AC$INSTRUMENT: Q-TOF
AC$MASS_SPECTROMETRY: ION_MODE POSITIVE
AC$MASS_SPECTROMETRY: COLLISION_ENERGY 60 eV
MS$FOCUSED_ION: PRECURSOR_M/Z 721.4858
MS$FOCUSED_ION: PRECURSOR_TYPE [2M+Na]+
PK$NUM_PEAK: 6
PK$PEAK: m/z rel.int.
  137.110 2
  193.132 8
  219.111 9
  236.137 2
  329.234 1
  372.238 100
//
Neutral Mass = 349.2478
Formula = C18H31N5O2
Fragments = 372.238 C18H31N5NaO2+; 219.111 C10H16N2NaO2+; 193.132 C9H18N2NaO+
Rdbe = 6
Smiles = CCn1nc(C)c(CNC(=O)NC(C)C(=O)N2CCCCC2C)c1C
